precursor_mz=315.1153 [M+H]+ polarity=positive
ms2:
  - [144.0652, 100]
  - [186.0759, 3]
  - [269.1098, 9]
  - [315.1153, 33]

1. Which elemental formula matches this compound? C14H16F2N2O4
2. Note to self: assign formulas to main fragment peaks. 269.1098 C13H15F2N2O2+, 144.0652 C6H10NO3+
3. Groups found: carboxylic acid; amide; tertiary amine; benzene ring; morpholine; aryl fluoride
4. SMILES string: c1(F)ccc(NC(=O)CC(C(=O)O)N2CCOCC2)c(F)c1
5. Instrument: Orbitrap ID-X
6. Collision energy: NCE 20
